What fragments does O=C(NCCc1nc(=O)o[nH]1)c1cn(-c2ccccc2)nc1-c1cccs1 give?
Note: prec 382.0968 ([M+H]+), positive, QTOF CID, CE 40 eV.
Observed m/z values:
strong (>30%): 253.0439
medium (5-30%): 197.0426 150.0017
weak (<5%): 104.0498
